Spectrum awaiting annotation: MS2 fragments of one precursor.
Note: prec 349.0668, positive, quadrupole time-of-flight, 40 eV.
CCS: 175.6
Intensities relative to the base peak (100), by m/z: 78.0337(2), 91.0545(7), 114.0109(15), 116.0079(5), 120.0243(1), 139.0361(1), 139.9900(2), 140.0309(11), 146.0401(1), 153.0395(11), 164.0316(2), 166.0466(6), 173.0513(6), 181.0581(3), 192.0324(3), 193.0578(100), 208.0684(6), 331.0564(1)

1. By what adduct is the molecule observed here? [M+H]+
2. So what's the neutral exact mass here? 348.0589
3. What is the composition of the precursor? C16H12ClF2N4O+
4. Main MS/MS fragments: 193.0578 C10H7F2N2+; 173.0513 C10H6FN2+; 114.0109 C5H5ClN+
5. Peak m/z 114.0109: C5H5ClN+
6. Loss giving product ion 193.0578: C6H5ClN2O
7. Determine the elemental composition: C16H11ClF2N4O
8. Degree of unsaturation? 12
9. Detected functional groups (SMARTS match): amide, benzene ring, pyridine, pyrazole, aryl fluoride, aryl chloride
10. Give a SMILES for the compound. O=C(NCc1ccn(-c2c(F)cccc2F)n1)c1ccncc1Cl
